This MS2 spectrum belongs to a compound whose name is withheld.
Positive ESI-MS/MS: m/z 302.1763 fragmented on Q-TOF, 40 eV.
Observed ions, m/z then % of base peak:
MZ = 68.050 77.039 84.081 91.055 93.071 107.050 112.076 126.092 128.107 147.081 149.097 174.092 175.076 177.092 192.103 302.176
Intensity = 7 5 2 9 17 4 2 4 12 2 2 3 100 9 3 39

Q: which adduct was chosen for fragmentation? [M+H]+
Mass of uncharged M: 301.1678
What's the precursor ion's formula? C18H24NO3+
Annotated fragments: 177.092 C11H13O2+; 175.076 C11H11O2+; 128.107 C7H14NO+; 93.071 C7H9+; 91.055 C7H7+
Determine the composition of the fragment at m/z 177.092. C11H13O2+
The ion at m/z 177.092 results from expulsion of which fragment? C7H11NO
Are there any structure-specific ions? 107.050 = hydroxybenzyl; 91.055 = benzyl/tropylium; 77.039 = phenyl
Give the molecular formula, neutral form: C18H23NO3
Sum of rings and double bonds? 8
Substructures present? amide; phenol; alcohol; benzene ring; piperidine; pyrrolidine
Suggested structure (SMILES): c12cc(O)c(C(=O)N3C4CCC3CC(O)C4)cc1CCCC2
